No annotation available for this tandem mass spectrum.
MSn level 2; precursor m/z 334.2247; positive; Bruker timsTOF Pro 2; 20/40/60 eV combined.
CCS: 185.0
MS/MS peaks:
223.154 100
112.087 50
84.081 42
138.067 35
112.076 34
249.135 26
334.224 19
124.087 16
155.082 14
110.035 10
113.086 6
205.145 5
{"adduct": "[M+H]+", "formula": "C17H27N5O2", "smiles": "CCc1cc(NC(=O)C2CCCN(C(=O)NC3CCCC3)C2)[nH]n1"}
